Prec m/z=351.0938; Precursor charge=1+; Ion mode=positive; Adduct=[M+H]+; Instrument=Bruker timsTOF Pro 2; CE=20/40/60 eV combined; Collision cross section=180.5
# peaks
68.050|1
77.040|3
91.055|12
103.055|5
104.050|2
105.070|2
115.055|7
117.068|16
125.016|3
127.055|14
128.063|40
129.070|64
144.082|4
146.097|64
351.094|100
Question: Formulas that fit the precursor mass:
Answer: C17H19ClN2O2S (+2.7 ppm), C11H20F2O8S (+5.2 ppm), C11H19F4N2O2PS (+6.9 ppm), C12H17ClF2N6S (-7.6 ppm); 117 CHNOPSFCl formulas within 10 ppm
Question: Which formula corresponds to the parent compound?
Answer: C17H19ClN2O2S
Question: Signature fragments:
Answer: 91.055 = benzyl/tropylium; 77.040 = phenyl
Question: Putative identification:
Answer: rac-2-chloro-5-methyl-N-[(3R,4S)-4-phenylpyrrolidin-3-yl]benzene-1-sulfonamide
Question: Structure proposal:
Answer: Cc1ccc(Cl)c(S(=O)(=O)NC2CNCC2c2ccccc2)c1
